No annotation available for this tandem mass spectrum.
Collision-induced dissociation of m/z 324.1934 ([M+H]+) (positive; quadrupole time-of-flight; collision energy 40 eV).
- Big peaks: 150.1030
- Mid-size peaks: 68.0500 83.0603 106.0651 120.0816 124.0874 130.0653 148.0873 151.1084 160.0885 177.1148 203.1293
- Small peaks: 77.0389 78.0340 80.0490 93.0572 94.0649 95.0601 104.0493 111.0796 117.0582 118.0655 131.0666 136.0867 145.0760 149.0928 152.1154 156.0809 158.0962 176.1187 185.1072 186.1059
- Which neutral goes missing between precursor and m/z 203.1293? C6H7N3
- Diagnostic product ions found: 77.0389 = phenyl
- Write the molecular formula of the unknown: C17H21N7
- Annotated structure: CCc1nc2n(n1)CC(NCc1cn(-c3ccccc3)nn1)CC2
- Chemical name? 2-ethyl-N-[(1-phenyl-1H-1,2,3-triazol-4-yl)methyl]-5H,6H,7H,8H-[1,2,4]triazolo[1,5-a]pyridin-6-amine
